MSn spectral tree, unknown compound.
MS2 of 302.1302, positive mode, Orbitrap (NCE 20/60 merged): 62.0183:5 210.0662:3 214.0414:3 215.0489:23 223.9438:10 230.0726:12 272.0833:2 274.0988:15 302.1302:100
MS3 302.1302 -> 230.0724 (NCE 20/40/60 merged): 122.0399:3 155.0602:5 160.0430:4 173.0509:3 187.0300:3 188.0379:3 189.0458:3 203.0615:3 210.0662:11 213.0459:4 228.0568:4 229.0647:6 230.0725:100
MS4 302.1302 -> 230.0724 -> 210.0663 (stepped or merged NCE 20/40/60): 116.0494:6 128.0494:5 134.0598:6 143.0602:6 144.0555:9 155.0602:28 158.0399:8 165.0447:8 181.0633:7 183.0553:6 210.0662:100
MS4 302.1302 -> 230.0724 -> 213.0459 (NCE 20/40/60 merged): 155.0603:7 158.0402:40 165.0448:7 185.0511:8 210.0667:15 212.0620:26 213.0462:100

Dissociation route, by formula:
C16H17FN3O2+ -(C4H8O)-> C12H9FN3O+ -(FH)-> C12H8N3O+
C16H17FN3O2+ -(C4H8O)-> C12H9FN3O+ -(H3N)-> C12H6FN2O+
- Which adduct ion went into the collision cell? [M+H]+
- What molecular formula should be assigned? C16H16FN3O2
- SMILES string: O1CCN(c2cc3c(cc2F)c(=O)c(C#N)cn3CC)CC1
